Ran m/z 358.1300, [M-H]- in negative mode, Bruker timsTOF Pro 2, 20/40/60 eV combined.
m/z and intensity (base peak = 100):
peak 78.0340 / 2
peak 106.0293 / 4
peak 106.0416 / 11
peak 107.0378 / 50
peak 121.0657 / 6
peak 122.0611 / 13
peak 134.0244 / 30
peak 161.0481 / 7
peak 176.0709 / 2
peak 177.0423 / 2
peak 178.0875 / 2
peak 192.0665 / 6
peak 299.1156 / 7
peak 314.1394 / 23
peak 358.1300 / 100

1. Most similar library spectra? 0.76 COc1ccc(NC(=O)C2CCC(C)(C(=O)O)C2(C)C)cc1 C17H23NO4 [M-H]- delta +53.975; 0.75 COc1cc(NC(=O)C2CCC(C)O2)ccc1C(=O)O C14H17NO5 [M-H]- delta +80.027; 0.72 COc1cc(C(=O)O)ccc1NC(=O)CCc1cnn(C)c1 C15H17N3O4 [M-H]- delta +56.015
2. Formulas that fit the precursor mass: C19H21NO6 (+1.1 ppm), C14H24F3NO4S (-1.5 ppm), C17H23F2NO3S (+1.7 ppm), C9H20ClF2N9O2 (-6.6 ppm), C10H24ClFN7O2P (-8.0 ppm); 69 CHNOPSFCl formulas within 10 ppm
3. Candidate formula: C19H21NO6
4. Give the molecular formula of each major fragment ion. 314.1394 C18H20NO4-; 134.0244 C7H4NO2-; 107.0378 C6H5NO-
5. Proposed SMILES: COc1cccc(COC(C)C(=O)Nc2ccc(OC)cc2C(=O)O)c1
